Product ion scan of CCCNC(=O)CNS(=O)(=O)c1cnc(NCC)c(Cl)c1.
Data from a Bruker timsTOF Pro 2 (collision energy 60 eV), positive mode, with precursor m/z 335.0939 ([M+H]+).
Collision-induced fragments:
(140.0143 999), (141.0220 434) [C6H6ClN2+], (111.9954 322) [C5H3ClN+], (114.0108 267) [C5H5ClN+], (157.0166 206), (105.0452 191) [C6H5N2+], (139.0069 143), (78.0345 95) [C5H4N+], (219.9944 89) [C6H7ClN3O2S+], (129.0224 75), (86.9999 75), (156.0099 58)
